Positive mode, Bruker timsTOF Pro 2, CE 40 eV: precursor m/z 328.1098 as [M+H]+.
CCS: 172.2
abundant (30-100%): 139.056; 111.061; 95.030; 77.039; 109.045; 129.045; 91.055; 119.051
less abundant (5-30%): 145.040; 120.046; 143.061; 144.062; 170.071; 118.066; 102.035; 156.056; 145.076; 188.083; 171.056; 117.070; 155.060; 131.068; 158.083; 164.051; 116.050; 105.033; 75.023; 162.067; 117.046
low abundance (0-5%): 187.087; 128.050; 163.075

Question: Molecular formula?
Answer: C17H14FN3O3
Question: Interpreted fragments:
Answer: 139.056 C8H8FO+; 111.061 C7H8F+; 95.030 C6H4F+
Question: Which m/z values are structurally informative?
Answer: 109.045 = fluorobenzyl, 77.039 = phenyl
Question: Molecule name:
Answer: 2-(4-fluorophenoxy)-N-(4-phenyl-1,2,5-oxadiazol-3-yl)propanamide
Question: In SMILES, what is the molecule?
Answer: c1ccccc1-c1nonc1NC(=O)C(C)Oc1ccc(F)cc1
